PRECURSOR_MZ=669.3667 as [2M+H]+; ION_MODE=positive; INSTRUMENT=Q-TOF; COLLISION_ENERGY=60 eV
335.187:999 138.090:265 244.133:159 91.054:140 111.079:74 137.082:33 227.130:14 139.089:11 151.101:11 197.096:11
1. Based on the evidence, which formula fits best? C20H22N4O
2. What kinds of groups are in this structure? tertiary amine; benzene ring
3. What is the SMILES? Cc1nnc2n1CCN(Cc1ccc(OCc3ccccc3)cc1)C2
